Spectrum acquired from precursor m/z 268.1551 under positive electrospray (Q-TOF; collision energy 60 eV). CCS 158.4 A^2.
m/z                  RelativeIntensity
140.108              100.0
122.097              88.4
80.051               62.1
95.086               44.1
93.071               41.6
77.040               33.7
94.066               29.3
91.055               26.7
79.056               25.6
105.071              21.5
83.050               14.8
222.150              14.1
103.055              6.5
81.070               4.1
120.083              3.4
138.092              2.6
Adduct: [M+H]+
Candidate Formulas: C7H21N7O2S (+0.3 ppm), C11H22FNO5 (-1.4 ppm), C14H21NO4 (+2.9 ppm), C11H25NO4S (-9.8 ppm); 13 CHNOPSFCl formulas within 10 ppm
Formula: C14H21NO4
Fragments: 140.108 C8H14NO+; 122.097 C8H12N+; 95.086 C7H11+; 94.066 C6H8N+; 93.071 C7H9+; 91.055 C7H7+; 80.051 C5H6N+; 77.040 C6H5+
Groups: carboxylic acid; amide; pyrrolidine
Smiles: O=C(O)CCCCC(=O)N1CC2C3CCC(O3)C2C1
